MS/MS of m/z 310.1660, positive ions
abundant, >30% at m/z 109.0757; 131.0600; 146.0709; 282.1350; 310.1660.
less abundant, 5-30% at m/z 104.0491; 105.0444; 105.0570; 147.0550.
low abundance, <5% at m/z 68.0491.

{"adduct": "[M+H]+", "formula": "C17H19N5O", "fragments": "282.1350 C15H16N5O+, 146.0709 C8H8N3+, 109.0757 C6H9N2+, 105.0444 C6H5N2+, 104.0491 C7H6N+", "neutral_losses": "C2H4 (ethylene) to 282.1350", "smiles": "Cc1nn(C)cc1Cc1nc(C2(c3ccncc3)CCC2)no1", "instrument": "Orbitrap ID-X", "collision_energy": "merged NCE 20/30/60"}
